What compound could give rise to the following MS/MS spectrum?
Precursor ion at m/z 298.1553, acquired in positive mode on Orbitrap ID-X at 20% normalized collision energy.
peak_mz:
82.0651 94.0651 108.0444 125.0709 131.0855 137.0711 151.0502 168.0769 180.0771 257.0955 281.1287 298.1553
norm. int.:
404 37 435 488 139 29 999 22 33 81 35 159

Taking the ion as [M+H]+, the neutral mass is 298.1553 - 1.0073 = 297.1480 Da.
Candidates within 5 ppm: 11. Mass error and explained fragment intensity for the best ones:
C8H21FN7O2P +0.6 ppm, 41%
C17H19N3O2 +1.0 ppm, 97%
C10H19N9S -1.3 ppm, 25%
C14H20FN3O3 -2.8 ppm, 97%
C15H24NO3P -4.6 ppm, 38%
Result: C17H19N3O2 (+1.0 ppm, RDBE 10). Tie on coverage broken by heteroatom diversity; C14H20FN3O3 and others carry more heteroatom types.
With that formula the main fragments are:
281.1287 C17H17N2O2+, loss of ammonia (H3N)
151.0502 C7H7N2O2+, loss of C10H13N
131.0855 C10H11+, loss of C7H9N3O2
125.0709 C6H9N2O+, loss of C11H11NO
108.0444 C6H6NO+, loss of C11H14N2O
94.0651 C6H8N+, loss of C11H12N2O2
82.0651 C5H8N+, loss of C12H12N2O2
Structure: Cn1cc(C(N)=O)cc1C(=O)NCC1CC1c1ccccc1 (C17H19N3O2).
